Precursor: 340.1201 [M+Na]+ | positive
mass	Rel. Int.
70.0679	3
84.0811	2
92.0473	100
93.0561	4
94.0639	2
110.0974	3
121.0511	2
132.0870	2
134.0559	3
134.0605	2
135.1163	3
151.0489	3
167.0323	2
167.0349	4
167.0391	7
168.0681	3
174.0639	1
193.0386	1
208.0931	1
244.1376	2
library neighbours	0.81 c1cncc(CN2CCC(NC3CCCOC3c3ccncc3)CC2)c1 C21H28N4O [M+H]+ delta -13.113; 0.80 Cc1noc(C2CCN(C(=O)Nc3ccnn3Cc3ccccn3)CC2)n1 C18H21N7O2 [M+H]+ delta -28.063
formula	C15H19N5OS
fragments	93.0561 C4H8NNa+; 92.0473 C4H7NNa+
groups	amide, thioether, benzene ring, pyrrolidine
smiles	Cc1ccc(-n2nnnc2SCC(=O)N2CCCC2)cc1C
name	2-[1-(3,4-dimethylphenyl)tetrazol-5-yl]sulfanyl-1-pyrrolidin-1-ylethanone
instrument	Bruker timsTOF Pro 2
collision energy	40 eV
ccs	187.4
